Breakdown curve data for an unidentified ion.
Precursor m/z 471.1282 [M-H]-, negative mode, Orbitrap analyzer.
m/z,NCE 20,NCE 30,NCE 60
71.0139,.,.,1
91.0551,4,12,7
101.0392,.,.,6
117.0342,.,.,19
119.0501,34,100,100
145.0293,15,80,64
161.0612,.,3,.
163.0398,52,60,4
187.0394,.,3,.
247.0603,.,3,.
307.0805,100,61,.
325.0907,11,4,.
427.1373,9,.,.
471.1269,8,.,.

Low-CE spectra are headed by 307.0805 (C15H15O7-); high-CE spectra are headed by 119.0501 (C8H7O-).
Fragments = 325.0907 C15H17O8-, 307.0805 C15H15O7-, 163.0398 C9H7O3-, 145.0293 C9H5O2-, 119.0501 C8H7O-, 117.0342 C8H5O-, 91.0551 C7H7-
Formula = C24H24O10
Smiles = O=C(C=Cc1ccc(O)cc1)OCC1OC(OC(=Cc2ccccc2)C(=O)O)C(O)C(O)C1O
